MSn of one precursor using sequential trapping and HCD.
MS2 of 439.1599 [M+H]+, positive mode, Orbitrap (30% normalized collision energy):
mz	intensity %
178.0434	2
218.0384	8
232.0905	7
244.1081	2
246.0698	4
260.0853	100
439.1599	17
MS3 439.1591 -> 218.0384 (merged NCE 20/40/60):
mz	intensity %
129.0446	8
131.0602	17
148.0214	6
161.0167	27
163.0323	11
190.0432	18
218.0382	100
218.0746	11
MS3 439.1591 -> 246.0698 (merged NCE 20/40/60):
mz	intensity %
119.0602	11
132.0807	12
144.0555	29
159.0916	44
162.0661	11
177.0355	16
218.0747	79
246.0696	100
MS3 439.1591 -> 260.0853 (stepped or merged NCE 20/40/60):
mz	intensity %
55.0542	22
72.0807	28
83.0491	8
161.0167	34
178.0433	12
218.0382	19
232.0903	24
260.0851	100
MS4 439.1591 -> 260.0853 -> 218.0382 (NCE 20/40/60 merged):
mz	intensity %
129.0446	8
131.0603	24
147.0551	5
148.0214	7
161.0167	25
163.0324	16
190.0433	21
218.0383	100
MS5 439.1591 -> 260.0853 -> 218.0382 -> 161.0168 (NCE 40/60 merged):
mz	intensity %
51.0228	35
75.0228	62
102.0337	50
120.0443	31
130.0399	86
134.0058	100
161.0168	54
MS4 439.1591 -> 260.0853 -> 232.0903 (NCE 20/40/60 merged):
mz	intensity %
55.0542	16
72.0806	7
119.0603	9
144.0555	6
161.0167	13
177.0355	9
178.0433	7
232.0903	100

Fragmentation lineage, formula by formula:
C23H24FN4O2S+ -(C13H16FNO)-> C10H8N3OS+
C23H24FN4O2S+ -(C11H12FNO)-> C12H12N3OS+
C23H24FN4O2S+ -(C10H10FNO)-> C13H14N3OS+ -(C3H6)-> C10H8N3OS+ -(C2H3NO)-> C8H5N2S+
C23H24FN4O2S+ -(C10H10FNO)-> C13H14N3OS+ -(CO)-> C12H14N3S+
FORMULA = C23H23FN4O2S
SMILES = CCC(SC1=Nc2ccccc2C2=NC(C(C)C)C(=O)N12)C(=O)Nc1ccc(F)cc1
